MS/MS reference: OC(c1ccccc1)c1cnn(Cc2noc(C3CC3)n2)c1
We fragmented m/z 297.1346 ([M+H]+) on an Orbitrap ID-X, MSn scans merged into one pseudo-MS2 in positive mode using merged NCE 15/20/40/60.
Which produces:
high (over 30%) at m/z 279.124 [C16H15N4O+].
mid (5 to 30%) at m/z 157.076 [C10H9N2+],212.082,297.135 [C16H17N4O2+],169.076 [C11H9N2+],69.033,140.049 [C10H6N+],56.013,79.054 [C6H7+],196.087,115.054,105.033 [C7H5O+],66.046,229.108 [C12H13N4O+].
low (up to 5%) at m/z 141.066,123.066 [C5H7N4+],68.049,181.076,95.049,187.087 [C11H11N2O+].
